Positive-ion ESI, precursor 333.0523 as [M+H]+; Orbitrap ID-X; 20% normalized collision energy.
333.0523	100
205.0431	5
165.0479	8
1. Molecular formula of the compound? C16H13FN2OS2
2. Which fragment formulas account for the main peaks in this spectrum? 205.0431 C10H9N2OS+; 165.0479 C8H9N2S+
3. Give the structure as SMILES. Cc1nc2cc(NC(=O)CSc3ccc(F)cc3)ccc2s1
